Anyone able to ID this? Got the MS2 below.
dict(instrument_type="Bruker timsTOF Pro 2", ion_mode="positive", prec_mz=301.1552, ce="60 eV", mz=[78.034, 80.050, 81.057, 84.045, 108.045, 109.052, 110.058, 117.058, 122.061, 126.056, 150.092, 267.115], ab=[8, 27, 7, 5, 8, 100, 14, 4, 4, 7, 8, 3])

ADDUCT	[M+H]+
FORMULA	C17H20N2O3
SMILES	Cc1cc(O)c(C(C)C)cc1NC(=O)c1ccn(C)c(=O)c1
